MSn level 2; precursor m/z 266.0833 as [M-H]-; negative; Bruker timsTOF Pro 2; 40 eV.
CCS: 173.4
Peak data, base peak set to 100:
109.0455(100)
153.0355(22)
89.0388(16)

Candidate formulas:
C10H19Cl2N3O (+0.2 ppm), C11H16F3NOS (+0.4 ppm), C13H14FNO4 (-0.4 ppm), C10H15F2NO5 (-4.7 ppm), C14H10FN5 (-5.4 ppm); 23 CHNOPSFCl formulas within 10 ppm
Elemental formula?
C13H14FNO4
2D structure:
Cc1ccc(C(=O)N2CCOCC2C(=O)O)cc1F
